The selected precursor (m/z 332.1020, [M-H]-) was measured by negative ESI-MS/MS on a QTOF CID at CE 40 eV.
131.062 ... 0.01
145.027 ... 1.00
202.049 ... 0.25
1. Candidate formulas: C17H14F3N3O (+1.1 ppm), C7H12F5N9O (+2.3 ppm), C9H21FN3O7P (-2.5 ppm); 71 CHNOPSFCl formulas within 10 ppm
2. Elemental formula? C17H14F3N3O
3. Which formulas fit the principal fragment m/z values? 202.049 C9H7F3NO-, 145.027 C7H4F3-
4. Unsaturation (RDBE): 11
5. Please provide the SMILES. CN(Cc1nc2ccccc2[nH]1)C(=O)c1ccc(C(F)(F)F)cc1
